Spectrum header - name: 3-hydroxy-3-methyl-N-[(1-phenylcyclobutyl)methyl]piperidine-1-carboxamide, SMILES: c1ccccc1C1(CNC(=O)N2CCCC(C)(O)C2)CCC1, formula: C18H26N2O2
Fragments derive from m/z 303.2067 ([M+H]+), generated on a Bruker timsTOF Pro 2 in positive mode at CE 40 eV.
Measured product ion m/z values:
124.0760 = 0.06
98.0968 = 1.00
96.0811 = 0.03
96.0447 = 0.05
91.0546 = 0.18
81.0700 = 0.03
70.0655 = 0.10
Ion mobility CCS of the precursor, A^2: 169.9
